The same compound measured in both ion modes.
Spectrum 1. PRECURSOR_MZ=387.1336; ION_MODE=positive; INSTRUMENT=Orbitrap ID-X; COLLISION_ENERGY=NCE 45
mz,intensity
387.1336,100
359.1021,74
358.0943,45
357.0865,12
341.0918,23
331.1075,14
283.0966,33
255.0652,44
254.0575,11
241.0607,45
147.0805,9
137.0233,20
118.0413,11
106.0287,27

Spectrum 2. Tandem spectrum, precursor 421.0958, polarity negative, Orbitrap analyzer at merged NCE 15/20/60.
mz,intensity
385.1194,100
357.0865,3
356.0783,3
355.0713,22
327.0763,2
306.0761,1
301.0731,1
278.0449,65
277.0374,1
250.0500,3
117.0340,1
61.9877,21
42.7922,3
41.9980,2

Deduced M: 386.1263 from 387.1336 as [M+H]+; 386.1264 from 421.0958 as [M+Cl]-.
1. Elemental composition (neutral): C23H18N2O4
2. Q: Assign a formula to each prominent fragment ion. from the [M+Cl]- precursor, 385.1194 C23H17N2O4-, 355.0713 C21H11N2O4-, 278.0449 C16H8NO4-
3. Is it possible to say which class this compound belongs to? Flavonoids
4. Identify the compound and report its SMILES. CCOc1ccccc1-c1cc(=O)c2ccc(NC(=O)c3ccncc3)cc2o1
